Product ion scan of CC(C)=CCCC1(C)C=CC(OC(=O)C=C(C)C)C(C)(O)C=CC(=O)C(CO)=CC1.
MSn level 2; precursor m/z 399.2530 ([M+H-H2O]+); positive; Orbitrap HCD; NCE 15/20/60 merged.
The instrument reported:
55.0541(408) "C4H7+"
81.0696(37) "C6H9+"
83.0489(999) "C5H7O+"
91.0540(39)
93.0696(30)
95.0491(31)
105.0696(55)
119.0854(47)
131.0855(36)
143.0854(25)
145.1010(25)
197.1326(26)
201.1275(28) "C14H17O+"
253.1953(63) "C19H25+"
255.1745(100) "C18H23O+"
271.2059(80) "C19H27O+"
281.1904(183) "C20H25O+"
299.2010(458) "C20H27O2+"
381.2431(140) "C25H33O3+"
399.2535(241) "C25H35O4+"
